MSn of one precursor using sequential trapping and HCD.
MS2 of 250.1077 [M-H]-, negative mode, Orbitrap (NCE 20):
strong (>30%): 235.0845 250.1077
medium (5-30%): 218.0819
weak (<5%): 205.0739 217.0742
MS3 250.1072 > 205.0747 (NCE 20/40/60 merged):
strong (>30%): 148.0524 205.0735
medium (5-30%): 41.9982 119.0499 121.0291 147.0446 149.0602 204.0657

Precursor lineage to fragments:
C13H16NO4- -(C2H5O)-> C11H11NO3-
Q: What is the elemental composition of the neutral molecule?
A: C13H17NO4
Q: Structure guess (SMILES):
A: C=CCc1cc(OC)c(O)c(C(=O)NCCO)c1
Q: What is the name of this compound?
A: Alibendol
